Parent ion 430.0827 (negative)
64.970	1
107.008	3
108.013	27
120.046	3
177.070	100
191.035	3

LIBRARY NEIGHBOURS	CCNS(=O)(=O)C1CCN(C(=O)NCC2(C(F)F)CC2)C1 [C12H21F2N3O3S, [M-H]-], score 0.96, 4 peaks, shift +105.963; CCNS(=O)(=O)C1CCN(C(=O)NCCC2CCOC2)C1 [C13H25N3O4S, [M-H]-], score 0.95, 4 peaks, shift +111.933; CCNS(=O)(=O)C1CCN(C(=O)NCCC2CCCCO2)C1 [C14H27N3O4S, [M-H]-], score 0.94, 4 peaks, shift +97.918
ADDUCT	[M+Cl]-
NEUTRAL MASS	395.1127
FORMULA	C15H20F3N3O4S
FRAGMENTS	177.070 C6H13N2O2S-; 120.046 C7H6NO-; 108.013 C2H6NO2S-
SMILES	CCNS(=O)(=O)C1CCN(C(=O)NCc2ccc(OC(F)F)c(F)c2)C1
INSTRUMENT	Bruker timsTOF Pro 2
COLLISION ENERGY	40 eV
CCS	190.6
